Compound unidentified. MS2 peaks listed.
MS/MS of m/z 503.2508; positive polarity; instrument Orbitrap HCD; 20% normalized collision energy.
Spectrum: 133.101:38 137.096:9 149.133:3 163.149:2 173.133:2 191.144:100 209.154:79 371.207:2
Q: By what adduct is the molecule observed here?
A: [M+H]+
Q: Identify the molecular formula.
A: C24H38O11
Q: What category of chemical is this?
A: Lipids and lipid-like molecules > Fatty Acyls > Fatty acyl glycosides
Q: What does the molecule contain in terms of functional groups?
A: ketone; alcohol; glycoside
Q: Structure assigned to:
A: Eriojaposide A
Q: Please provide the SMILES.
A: CC1=CC(=O)CC(C)(C)C1C=CC(C)OC1OC(COC2OCC(O)C(O)C2O)C(O)C(O)C1O
Q: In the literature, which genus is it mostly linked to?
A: Eriobotrya
